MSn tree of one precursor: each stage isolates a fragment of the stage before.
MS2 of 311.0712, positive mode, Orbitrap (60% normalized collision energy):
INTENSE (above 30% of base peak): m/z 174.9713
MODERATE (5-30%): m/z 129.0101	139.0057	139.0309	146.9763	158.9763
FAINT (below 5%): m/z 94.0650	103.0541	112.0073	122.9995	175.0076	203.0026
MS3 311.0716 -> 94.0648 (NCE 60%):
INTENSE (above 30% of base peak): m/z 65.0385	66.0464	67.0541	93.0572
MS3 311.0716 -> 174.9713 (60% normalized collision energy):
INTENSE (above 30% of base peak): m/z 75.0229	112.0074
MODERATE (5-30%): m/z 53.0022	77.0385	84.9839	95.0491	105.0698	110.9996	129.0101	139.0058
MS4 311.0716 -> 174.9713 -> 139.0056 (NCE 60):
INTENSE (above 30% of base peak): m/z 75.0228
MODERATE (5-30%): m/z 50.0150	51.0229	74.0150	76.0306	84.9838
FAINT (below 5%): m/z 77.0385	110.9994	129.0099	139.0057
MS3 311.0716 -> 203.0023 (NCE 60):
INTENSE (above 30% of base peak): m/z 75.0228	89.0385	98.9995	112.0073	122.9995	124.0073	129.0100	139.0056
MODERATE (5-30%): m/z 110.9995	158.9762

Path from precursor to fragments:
C15H17Cl2N2O+ -(C9H9Cl2NO)-> C6H8N+
C15H17Cl2N2O+ -(C8H12N2)-> C7H5Cl2O+
C15H17Cl2N2O+ -(C6H8N2)-> C9H9Cl2O+
adduct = [M+H]+
formula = C15H16Cl2N2O
smiles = CCOc1c(Cl)cc(Cl)cc1CNCc1cccnc1
name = N-(3,5-dichloro-2-ethoxybenzyl)-N-(3-pyridinylmethyl)amine
